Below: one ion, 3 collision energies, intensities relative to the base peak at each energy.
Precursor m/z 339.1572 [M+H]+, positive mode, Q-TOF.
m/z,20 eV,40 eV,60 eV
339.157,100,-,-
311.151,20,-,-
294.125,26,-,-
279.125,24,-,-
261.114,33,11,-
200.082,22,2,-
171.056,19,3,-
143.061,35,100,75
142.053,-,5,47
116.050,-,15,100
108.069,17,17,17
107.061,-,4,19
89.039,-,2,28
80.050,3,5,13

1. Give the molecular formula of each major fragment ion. 200.082 C11H10N3O+, 171.056 C10H7N2O+, 143.061 C9H7N2+, 142.053 C9H6N2+, 108.069 C6H8N2+, 107.061 C6H7N2+, 80.050 C5H6N+
2. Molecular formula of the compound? C17H18N6O2
3. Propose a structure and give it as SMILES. COC1CN(C(=O)c2cc(-n3cccc3)ccn2)CC1c1c[nH]nn1
